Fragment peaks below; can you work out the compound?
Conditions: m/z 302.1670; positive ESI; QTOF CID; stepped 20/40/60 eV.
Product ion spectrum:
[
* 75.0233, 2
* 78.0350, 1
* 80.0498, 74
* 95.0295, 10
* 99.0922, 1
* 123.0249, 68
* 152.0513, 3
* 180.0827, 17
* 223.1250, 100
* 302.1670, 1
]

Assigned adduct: [M+H]+. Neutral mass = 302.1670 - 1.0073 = 301.1597 Da.
Formula: C17H20FN3O, +2.3 ppm, RDBE 9 (one of 20 candidates at 10 ppm).
Taking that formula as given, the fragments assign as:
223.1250 C12H16FN2O+, loss of C5H5N
180.0827 C10H11FNO+, loss of C7H10N2
123.0249 C7H4FO+, loss of C10H17N3
95.0295 C6H4F+, loss of C11H17N3O
80.0498 C5H6N+, loss of C12H15FN2O
Matched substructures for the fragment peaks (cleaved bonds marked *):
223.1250 *N1CCCN(C(=O)c2ccccc2F)CC1
123.0249 *C(=O)c1ccccc1F
95.0295 *c1ccccc1F
80.0498 *Cc1cc[nH]c1
Result: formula C17H20FN3O, SMILES O=C(c1ccccc1F)N1CCCN(Cc2cc[nH]c2)CC1
